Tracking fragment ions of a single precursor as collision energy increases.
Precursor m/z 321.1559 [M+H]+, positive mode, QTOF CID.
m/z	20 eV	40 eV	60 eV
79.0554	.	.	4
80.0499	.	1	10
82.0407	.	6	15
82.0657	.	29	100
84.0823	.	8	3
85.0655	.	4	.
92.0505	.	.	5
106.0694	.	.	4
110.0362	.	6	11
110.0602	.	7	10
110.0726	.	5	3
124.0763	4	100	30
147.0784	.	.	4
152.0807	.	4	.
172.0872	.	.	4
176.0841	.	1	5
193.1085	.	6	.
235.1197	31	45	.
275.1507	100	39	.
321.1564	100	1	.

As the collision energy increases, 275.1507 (C14H19N4O2+) gives way to 82.0657 (C5H8N+) as the dominant ion.
Give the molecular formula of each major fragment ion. 275.1507 C14H19N4O2+, 235.1197 C11H15N4O2+, 124.0763 C7H10NO+, 110.0362 C4H4N3O+, 82.0657 C5H8N+, 82.0407 C3H4N3+, 80.0499 C5H6N+
Determine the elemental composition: C15H20N4O4
Structure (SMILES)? Cc1noc(C)c1C(C)C(=O)Nc1cnn(C(C)(C)C(=O)O)c1
